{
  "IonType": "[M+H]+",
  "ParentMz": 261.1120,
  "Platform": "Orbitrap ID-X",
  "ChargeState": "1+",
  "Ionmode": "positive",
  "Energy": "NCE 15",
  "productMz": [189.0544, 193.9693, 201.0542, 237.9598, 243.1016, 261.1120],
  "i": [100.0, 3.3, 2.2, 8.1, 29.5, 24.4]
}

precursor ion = C15H17O4+
formula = C15H16O4
rdbe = 8
class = Phenylpropanoids and polyketides / Coumarins and derivatives
groups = ketone, methoxy, benzene ring
smiles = COc1ccc2ccc(=O)oc2c1CC(=O)C(C)C
name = Isomeranzin
main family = Rutaceae
